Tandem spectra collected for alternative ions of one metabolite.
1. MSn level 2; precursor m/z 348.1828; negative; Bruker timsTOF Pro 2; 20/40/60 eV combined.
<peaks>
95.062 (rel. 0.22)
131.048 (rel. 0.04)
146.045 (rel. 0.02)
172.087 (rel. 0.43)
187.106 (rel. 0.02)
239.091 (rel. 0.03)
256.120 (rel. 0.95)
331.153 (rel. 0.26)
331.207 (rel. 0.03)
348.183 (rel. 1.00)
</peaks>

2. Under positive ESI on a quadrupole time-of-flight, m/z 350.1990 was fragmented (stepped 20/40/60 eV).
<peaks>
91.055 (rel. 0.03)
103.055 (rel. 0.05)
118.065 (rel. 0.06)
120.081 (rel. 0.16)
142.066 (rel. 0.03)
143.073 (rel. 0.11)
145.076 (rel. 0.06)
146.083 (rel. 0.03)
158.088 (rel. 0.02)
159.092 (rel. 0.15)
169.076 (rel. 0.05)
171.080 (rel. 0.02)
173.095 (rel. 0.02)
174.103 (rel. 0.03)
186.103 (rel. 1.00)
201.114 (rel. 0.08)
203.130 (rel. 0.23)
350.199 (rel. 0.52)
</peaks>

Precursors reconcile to 349.1901 from 348.1828 as [M-H]-, 349.1917 from 350.1990 as [M+H]+.
Empirical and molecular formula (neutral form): C20H23N5O. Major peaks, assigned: from the [M+H]+ precursor, 203.130 C11H15N4+, 186.103 C11H12N3+, 159.092 C10H11N2+, 143.073 C10H9N+, 120.081 C8H10N+. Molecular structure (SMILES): Cc1cc(C)n(-c2ccc(CNC(=O)C(N)Cc3ccccc3)cn2)n1.
